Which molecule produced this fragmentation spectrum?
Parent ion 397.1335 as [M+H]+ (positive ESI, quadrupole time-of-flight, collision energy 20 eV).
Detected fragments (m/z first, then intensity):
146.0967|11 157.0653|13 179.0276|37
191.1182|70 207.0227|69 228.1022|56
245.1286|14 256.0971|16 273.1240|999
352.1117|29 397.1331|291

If [M+H]+ is correct, the neutral compound is 397.1335 - 1.0073 = 396.1262 Da.
Formula: C20H20N4O3S, +1.5 ppm, RDBE 13 (one of 168 candidates at 10 ppm).
So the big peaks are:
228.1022 C14H14NO2+, loss of C6H7N3OS
191.1182 C11H15N2O+, loss of C9H6N2O2S
179.0276 C8H7N2OS+, loss of C12H14N2O2
Answer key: 3-phenyl-1-{3-[3-(thiophen-2-yl)-1,2,4-oxadiazol-5-yl]propanoyl}pyrrolidine-3-carboxamide (C20H20N4O3S); SMILES c1cccc(C2(C(N)=O)CCN(C(=O)CCc3nc(-c4cccs4)no3)C2)c1
Isomers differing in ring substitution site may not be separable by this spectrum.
